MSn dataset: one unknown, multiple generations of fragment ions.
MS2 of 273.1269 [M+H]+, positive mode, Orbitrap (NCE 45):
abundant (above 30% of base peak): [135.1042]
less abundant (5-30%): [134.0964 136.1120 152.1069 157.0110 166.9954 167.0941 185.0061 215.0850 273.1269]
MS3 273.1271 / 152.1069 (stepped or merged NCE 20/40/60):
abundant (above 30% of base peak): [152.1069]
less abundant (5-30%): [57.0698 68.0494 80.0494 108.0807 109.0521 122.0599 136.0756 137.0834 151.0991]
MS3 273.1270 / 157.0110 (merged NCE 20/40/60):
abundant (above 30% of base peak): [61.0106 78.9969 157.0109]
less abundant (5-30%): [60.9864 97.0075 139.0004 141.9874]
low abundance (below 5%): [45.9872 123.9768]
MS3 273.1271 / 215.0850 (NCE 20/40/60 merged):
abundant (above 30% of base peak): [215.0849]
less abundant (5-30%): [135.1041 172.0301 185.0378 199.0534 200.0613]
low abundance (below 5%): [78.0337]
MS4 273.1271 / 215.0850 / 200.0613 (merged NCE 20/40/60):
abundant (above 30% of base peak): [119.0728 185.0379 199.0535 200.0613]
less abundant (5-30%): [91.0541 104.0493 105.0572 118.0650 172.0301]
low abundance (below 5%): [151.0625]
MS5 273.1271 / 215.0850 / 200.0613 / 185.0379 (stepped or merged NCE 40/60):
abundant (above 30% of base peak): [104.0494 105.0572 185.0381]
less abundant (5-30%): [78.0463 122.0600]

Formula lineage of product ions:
C12H21N2O3S+, minus C3H6O gives C9H15N2O2S+, minus CH3 gives C8H12N2O2S+, minus CH3 gives C7H9N2O2S+
Molecular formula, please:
C12H20N2O3S
Please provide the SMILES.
CC(O)CNS(=O)(=O)c1ccc(C(C)(C)C)nc1
